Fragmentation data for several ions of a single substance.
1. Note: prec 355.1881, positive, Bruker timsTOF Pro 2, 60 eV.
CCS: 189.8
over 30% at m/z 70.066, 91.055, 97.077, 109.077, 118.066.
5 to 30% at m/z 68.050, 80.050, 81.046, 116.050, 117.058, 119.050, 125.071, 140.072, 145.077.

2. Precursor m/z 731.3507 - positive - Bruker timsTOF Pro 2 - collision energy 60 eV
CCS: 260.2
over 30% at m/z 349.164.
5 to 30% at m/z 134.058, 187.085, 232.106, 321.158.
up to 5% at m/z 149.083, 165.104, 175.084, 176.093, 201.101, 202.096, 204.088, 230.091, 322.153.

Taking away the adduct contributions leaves 354.1808 from 355.1881 as [M+H]+; 354.1807 from 731.3507 as [2M+Na]+.
- Empirical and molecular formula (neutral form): C18H22N6O2
- Interpreted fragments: from the [2M+Na]+ precursor, 187.085 C9H12N2NaO+, 175.084 C8H12N2NaO+, 134.058 C6H9NNaO+
- Structure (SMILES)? Cc1ccc(-c2nnn(CC(=O)N3CCCC3C(=O)NC3CC3)n2)cc1
- Compound: N-cyclopropyl-1-{2-[5-(4-methylphenyl)-2H-1,2,3,4-tetrazol-2-yl]acetyl}pyrrolidine-2-carboxamide
